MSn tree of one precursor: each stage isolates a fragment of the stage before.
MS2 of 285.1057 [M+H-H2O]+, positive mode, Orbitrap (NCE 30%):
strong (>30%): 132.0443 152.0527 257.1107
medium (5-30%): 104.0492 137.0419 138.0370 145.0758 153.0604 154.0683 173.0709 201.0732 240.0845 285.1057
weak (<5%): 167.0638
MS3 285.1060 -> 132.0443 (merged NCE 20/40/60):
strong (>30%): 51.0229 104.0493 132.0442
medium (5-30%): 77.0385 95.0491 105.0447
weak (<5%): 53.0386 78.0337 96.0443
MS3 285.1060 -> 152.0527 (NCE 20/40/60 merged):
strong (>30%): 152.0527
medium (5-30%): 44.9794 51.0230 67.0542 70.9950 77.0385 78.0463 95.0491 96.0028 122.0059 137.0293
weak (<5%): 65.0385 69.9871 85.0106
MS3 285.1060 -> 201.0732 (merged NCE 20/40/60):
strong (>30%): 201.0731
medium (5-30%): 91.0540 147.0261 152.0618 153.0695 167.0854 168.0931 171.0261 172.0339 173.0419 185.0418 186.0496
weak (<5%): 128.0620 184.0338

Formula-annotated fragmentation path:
C16H17N2OS+ -(C8H11NS)-> C8H6NO+
C16H17N2OS+ -(C8H7NO)-> C8H10NS+
FORMULA: C16H18N2O2S
SMILES: CCc1ccc(C(C)=NNC(=O)C(O)c2ccccc2)s1
